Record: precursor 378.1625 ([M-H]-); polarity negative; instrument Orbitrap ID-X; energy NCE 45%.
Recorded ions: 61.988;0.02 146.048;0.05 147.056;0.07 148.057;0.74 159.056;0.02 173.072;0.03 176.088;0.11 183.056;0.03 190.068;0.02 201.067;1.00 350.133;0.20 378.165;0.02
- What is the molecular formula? C22H22FN3O2
- What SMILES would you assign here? O=C(CCCc1ccc2[nH]c(=O)[nH]c2c1)N1CC2(CCC2)c2c(F)cccc21
